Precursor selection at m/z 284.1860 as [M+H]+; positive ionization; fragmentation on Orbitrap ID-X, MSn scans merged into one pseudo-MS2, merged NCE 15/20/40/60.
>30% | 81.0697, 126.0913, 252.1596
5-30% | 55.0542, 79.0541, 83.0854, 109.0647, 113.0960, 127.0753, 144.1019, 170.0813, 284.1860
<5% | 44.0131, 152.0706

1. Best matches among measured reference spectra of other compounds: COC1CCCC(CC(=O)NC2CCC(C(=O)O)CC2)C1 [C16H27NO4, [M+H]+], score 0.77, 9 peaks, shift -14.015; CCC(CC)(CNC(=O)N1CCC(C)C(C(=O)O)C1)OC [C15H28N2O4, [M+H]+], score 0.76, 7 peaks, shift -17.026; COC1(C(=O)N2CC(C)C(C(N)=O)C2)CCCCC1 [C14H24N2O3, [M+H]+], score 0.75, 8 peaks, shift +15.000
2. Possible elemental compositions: C8H25N7O2S (-1.1 ppm), C15H25NO4 (+1.3 ppm), C13H27F2NOS (+2.1 ppm), C10H26ClN5O2 (+4.3 ppm), C9H26N5O3P (+4.9 ppm); 7 CHNOPSFCl formulas within 5 ppm
3. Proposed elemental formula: C15H25NO4
4. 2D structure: COC1(C(=O)NC2CCC(C(=O)O)CC2)CCCCC1
